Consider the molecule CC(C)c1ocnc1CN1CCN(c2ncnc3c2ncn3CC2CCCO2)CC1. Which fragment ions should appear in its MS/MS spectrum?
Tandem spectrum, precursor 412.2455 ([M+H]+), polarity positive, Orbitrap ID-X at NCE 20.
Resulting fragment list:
m/e;I(rel)
124.0755;2.1
246.1349;26.0
289.1769;2.3
412.2451;100.0
